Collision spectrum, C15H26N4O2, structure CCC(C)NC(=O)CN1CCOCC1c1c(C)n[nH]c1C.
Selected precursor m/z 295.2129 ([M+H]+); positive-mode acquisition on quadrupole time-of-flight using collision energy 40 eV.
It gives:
72.0453(9)
86.0972(8)
98.0609(34)
109.0766(100)
123.0921(42)
139.0868(24)
150.1029(21)
194.1290(19)
